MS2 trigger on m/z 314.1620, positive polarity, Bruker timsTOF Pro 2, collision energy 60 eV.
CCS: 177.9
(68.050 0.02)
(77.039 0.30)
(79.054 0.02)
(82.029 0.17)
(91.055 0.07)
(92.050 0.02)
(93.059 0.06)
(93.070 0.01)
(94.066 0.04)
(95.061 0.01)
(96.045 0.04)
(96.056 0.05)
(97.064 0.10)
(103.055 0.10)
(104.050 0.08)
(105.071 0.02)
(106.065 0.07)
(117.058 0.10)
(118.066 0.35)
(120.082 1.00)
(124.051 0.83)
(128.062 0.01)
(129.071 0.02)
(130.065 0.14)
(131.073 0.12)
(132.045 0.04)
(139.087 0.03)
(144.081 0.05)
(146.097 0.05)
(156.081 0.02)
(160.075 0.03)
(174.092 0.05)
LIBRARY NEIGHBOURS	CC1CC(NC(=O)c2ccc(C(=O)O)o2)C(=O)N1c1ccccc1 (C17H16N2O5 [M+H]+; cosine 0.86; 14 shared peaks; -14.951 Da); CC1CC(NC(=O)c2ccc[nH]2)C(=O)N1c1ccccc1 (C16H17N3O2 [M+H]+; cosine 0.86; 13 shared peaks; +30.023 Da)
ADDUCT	[M+H]+
FORMULA	C16H19N5O2
PRECURSOR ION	C16H20N5O2+
DIAGNOSTIC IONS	77.039 = phenyl
SMILES	CC1CC(NC(=O)Cc2cnnn2C)C(=O)N1c1ccccc1
